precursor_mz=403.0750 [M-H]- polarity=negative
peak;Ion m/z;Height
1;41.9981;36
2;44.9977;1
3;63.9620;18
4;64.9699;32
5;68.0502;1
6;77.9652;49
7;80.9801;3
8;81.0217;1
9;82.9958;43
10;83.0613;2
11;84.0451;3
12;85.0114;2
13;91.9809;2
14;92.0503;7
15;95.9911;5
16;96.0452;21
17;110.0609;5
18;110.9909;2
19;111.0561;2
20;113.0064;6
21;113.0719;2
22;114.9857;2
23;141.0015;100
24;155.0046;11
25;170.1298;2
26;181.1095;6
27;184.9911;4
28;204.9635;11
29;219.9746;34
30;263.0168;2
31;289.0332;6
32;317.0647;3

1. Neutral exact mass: 404.0824
2. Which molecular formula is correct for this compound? C14H20N4O6S2
3. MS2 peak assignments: 219.9746 C6H6NO4S2-; 141.0015 C6H5O2S-; 82.9958 C4H3S-; 77.9652 NO2S-; 41.9981 CNO-
4. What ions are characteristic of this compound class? 41.9981 = cyanate
5. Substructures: ester, amide, imide, methoxy, tertiary amine, sulfonamide, urea
6. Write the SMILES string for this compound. COC(=O)c1csc(S(=O)(=O)N2CCN(C(C)C(=O)NC(N)=O)CC2)c1
7. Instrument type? Orbitrap ID-X
8. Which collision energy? NCE 60%
